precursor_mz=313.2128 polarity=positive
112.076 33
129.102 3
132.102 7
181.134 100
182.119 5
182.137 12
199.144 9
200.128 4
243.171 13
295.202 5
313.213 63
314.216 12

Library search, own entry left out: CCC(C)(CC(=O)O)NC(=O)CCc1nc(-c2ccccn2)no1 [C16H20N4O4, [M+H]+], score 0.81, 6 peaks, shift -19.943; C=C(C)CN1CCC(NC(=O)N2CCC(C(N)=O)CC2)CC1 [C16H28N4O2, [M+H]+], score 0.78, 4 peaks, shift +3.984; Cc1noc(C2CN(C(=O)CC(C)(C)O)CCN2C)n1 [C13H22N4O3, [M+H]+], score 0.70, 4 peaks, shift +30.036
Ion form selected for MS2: [M+H]+
Formulas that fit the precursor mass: C16H28N2O4 (+2.0 ppm), C19H27F3 (-3.1 ppm), C16H31ClF2O (+7.6 ppm); 17 CHNOPSFCl formulas within 10 ppm
Q: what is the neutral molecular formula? C16H28N2O4
What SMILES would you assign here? CCC(C)(CC(=O)O)NC(=O)C1CCN(C(=O)C(C)C)CC1
Molecule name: 3-methyl-3-{[1-(2-methylpropanoyl)piperidin-4-yl]formamido}pentanoic acid
MS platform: Bruker timsTOF Pro 2
Which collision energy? 20 eV
CCS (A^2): 171.9
